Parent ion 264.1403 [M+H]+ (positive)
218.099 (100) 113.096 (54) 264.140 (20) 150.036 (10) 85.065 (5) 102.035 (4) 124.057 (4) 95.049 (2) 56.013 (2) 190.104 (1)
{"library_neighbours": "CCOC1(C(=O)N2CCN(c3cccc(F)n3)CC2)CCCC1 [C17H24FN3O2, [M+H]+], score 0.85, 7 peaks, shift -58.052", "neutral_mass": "263.1333", "candidate_formulas": "C8H18FN7S (+0.7 ppm), C12H19F2NO3 (-1.1 ppm), C15H18FNO2 (+3.3 ppm)", "formula": "C12H19F2NO3", "fragments": "218.099 C10H14F2NO2+; 150.036 C5H6F2NO2+; 124.057 C4H8F2NO+; 113.096 C7H13O+; 102.035 C4H5FNO+; 85.065 C5H9O+", "smiles": "CCOC1(C(=O)N2CC(OC(F)F)C2)CCCC1", "instrument": "Orbitrap ID-X", "collision_energy": "NCE 15%"}
